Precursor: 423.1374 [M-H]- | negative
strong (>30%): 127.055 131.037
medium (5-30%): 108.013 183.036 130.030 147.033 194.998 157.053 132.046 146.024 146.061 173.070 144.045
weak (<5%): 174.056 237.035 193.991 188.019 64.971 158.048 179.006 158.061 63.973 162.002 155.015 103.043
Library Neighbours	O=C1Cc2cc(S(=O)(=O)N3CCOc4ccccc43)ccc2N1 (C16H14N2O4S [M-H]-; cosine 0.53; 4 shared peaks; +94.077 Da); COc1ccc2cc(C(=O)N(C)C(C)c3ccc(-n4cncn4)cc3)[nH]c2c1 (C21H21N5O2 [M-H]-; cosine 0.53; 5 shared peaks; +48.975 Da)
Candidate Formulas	C23H24N2O4S (-2.4 ppm), C16H31Cl2FO7 (+3.7 ppm), C20H21N6O3P (+8.0 ppm), C15H22F2N4O8 (+9.7 ppm); 218 CHNOPSFCl formulas within 10 ppm
Formula	C23H24N2O4S
Smiles	CCNS(=O)(=O)c1cccc(C(=O)N2CC(OCc3cccc4ccccc34)C2)c1
Name	N-ethyl-3-{3-[(naphthalen-1-yl)methoxy]azetidine-1-carbonyl}benzene-1-sulfonamide
Instrument	Bruker timsTOF Pro 2
Collision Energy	60 eV
Ccs	211.8
